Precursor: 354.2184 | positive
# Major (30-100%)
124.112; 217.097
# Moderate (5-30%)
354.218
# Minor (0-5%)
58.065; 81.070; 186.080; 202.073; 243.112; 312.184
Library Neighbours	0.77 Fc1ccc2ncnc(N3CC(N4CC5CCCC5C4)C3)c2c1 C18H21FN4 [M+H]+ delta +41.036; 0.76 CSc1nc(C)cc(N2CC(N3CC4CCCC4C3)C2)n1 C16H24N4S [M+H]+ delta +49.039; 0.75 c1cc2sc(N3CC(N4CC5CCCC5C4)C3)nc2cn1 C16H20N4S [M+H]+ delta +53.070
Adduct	[M+H]+
Neutral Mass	353.2103
Candidate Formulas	C16H30F3N3S (-0.4 ppm), C18H28FN3O3 (-1.0 ppm), C21H27N3O2 (+2.3 ppm), C11H25F2N9O2 (+3.4 ppm); 16 CHNOPSFCl formulas within 5 ppm
Formula	C21H27N3O2
Rdbe	10
Smiles	COc1cc2nccc(N3CC(N4CC5CCCC5C4)C3)c2cc1OC
Instrument	Orbitrap ID-X
Collision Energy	NCE 45
